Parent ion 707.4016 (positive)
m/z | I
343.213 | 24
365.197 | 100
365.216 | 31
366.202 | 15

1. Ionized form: [2M+Na]+
2. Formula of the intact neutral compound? C19H26N4O2
3. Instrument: Bruker timsTOF Pro 2
4. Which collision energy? 20 eV
5. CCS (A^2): 255.0
